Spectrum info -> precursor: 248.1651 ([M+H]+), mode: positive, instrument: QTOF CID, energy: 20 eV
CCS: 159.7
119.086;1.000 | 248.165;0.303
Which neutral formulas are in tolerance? C8H21N7S (-0.4 ppm), C12H22FNO3 (-2.2 ppm), C15H21NO2 (+2.4 ppm), C8H18FN7O (+8.6 ppm); 5 CHNOPSFCl formulas within 10 ppm
Which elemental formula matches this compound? C15H21NO2
Elemental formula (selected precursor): C15H22NO2+
Can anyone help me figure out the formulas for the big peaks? 119.086 C9H11+
Best-matching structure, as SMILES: C1(C(=O)O)CCN(Cc2ccc(C)c(C)c2)CC1
